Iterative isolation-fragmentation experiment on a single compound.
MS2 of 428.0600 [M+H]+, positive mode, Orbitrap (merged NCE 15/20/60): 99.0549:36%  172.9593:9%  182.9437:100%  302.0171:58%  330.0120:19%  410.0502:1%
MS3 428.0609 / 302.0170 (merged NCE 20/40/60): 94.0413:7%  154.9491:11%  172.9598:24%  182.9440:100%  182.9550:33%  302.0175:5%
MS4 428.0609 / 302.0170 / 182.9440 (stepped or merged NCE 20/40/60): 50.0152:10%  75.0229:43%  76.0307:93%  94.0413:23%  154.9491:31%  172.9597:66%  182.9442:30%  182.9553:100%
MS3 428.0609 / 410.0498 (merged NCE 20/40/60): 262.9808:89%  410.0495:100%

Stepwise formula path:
C20H19BrN3O3+, minus C5H6N2O2 gives C15H13BrNO+, minus C8H9N gives C7H4BrO+
C20H19BrN3O3+, minus H2O gives C20H17BrN3O2+
What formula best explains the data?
C20H18BrN3O3
Compound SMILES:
c1(C(=O)NC(Cc2ccccc2)C(=O)Nc2cc(C)on2)cccc(Br)c1
